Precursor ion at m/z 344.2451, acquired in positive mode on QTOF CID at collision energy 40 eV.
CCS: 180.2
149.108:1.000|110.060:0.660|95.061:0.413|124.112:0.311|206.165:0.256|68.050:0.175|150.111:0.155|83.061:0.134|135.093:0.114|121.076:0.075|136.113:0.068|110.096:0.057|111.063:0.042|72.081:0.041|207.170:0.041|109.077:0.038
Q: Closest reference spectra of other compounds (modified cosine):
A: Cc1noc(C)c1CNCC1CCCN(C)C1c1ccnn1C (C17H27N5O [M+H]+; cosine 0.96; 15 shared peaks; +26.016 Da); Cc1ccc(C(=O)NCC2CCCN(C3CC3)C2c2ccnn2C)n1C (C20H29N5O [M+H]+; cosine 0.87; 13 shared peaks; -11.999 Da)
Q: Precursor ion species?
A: [M+H]+
Q: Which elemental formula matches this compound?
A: C19H29N5O
Q: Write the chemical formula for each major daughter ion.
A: 149.108 C9H13N2+; 110.060 C6H8NO+; 95.061 C5H7N2+
Q: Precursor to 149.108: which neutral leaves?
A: C10H17N3O
Q: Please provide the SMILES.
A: N1(C2CC2)CCCC(CNCc2c(C)noc2C)C1c1ccnn1C
